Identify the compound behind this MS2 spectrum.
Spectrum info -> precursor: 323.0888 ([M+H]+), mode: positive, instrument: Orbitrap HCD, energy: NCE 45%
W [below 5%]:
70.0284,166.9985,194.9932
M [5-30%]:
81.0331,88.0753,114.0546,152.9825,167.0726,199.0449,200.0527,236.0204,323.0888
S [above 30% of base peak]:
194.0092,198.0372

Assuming [M+H]+, what neutral mass results? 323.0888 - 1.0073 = 322.0815 Da.
formula_candidates=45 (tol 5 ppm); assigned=C15H18N2O2S2; error=+1.7 ppm; rdbe=8
Breaking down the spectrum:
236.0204 C11H10NOS2+, loss of morpholine (C4H9NO)
194.0092 C9H8NS2+, loss of C6H11NO2
114.0546 C5H8NO2+, loss of C10H11NS2
88.0753 C4H10NO+, loss of C11H9NOS2
81.0331 C5H5O+, loss of C10H14N2OS2
70.0284 C3H4NO+, loss of C12H15NOS2
Verdict: Cc1nc(-c2cccs2)c(CCC(=O)N2CCOCC2)s1 (formula C15H18N2O2S2).
